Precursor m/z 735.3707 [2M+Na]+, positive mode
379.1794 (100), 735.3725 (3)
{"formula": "C21H25FN2O2", "fragments": "379.1794 C21H25FN2NaO2+", "rdbe": "10", "instrument": "Bruker timsTOF Pro 2", "collision_energy": "20 eV", "ccs": "263.3"}
